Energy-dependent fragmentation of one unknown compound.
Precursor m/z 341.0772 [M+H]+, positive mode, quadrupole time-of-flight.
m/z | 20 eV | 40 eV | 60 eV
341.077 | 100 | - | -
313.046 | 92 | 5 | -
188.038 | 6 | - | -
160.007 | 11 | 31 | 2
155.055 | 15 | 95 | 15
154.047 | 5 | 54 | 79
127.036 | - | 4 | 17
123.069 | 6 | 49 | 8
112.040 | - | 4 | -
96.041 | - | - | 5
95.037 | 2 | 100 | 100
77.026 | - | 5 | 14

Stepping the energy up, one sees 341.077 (C15H15F2N2O3S+) lose its lead to 95.037 (C5H5NO+).
1. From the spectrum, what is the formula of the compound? C15H14F2N2O3S
2. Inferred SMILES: CCOc1ccc(S(=O)(=O)N2CCc3c(F)cc(F)cc32)cn1
